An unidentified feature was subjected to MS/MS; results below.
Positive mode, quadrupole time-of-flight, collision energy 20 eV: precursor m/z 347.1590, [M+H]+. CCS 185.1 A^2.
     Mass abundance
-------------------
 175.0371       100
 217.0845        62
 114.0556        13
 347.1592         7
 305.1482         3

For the [M+H]+ case the neutral comes to 347.1590 - 1.0073 = 346.1517 Da.
Mass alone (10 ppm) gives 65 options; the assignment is C16H21F3N2O3, error +3.7 ppm, RDBE 6.
Consistent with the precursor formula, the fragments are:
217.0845 C11H12F3O+, loss of C5H10N2O2
175.0371 C8H6F3O+, loss of C8H16N2O2
114.0556 C5H8NO2+, loss of C11H14F3NO
Fragment-to-structure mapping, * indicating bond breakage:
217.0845 *Cc1ccc(OC(C)C)cc1C(F)(F)F
175.0371 *Cc1ccc(O*)cc1C(F)(F)F
114.0556 *C(=O)CCNC(C)=O
ID: CC(=O)NCCC(=O)NCc1ccc(OC(C)C)cc1C(F)(F)F  FORMULA: C16H21F3N2O3
